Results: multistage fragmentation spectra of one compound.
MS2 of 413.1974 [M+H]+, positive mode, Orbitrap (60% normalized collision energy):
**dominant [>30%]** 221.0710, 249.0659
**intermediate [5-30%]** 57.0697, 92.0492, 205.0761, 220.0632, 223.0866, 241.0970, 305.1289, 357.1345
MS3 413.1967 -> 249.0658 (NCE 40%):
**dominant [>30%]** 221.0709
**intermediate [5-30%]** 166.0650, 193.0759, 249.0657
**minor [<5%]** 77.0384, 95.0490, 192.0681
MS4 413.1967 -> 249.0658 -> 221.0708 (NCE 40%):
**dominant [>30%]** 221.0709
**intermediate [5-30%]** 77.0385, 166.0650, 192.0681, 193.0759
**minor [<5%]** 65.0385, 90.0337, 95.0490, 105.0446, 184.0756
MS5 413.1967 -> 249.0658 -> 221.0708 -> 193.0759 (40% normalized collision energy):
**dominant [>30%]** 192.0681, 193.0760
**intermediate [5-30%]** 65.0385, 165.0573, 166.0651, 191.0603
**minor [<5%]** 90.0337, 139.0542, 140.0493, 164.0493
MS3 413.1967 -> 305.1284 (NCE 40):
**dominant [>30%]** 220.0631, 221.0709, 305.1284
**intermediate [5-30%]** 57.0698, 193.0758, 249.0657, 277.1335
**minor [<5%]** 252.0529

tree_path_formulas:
C25H25N4O2+ -(C10H16N2)-> C15H9N2O2+ -(CO)-> C14H9N2O+ -(CO)-> C13H9N2+
C25H25N4O2+ -(C6H8N2)-> C19H17N2O2+
1. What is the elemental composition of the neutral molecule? C25H24N4O2
2. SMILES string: CC(C)Cn1c(=O)c(-c2ccc(C(=O)NCc3ccncc3)cc2)nc2ccccc21
3. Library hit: 4-[4-(2-METHYLPROPYL)-3-OXO-3,4-DIHYDROQUINOXALIN-2-YL]-N-[(PYRIDIN-4-YL)METHYL]BENZAMIDE
